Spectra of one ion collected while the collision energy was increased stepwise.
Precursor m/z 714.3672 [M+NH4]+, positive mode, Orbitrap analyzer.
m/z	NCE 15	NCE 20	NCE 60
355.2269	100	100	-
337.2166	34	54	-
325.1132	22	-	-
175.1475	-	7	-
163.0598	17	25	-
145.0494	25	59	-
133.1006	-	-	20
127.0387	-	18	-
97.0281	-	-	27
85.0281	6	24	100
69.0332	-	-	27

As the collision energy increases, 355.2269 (C23H31O3+) gives way to 85.0281 (C4H5O2+) as the dominant ion.
Fragments	355.2269 C23H31O3+, 337.2166 C23H29O2+, 325.1132 C12H21O10+, 163.0598 C6H11O5+, 145.0494 C6H9O4+, 133.1006 C10H13+, 127.0387 C6H7O3+, 97.0281 C5H5O2+
Formula	C35H52O14
Class	Steroidal glycosides
Smiles	CC12CCC(OC3OC(CO)C(O)C(OC4OC(CO)C(O)C(O)C4O)C3O)CC1=CCC1C2CCC2(C)C(=C3COC(=O)C3)CCC12O
